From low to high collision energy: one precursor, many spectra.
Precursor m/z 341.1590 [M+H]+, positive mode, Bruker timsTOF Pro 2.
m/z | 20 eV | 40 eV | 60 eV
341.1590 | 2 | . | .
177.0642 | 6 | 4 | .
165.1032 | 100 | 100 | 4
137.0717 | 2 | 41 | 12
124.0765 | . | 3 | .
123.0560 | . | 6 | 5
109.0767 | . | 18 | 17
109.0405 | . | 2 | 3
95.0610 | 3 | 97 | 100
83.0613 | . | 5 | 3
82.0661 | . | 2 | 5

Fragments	165.1032 C9H13N2O+, 137.0717 C7H9N2O+
Formula	C16H19F3N4O
Smiles	Cn1cc(C2OCCCC2NCc2ncccc2C(F)(F)F)cn1
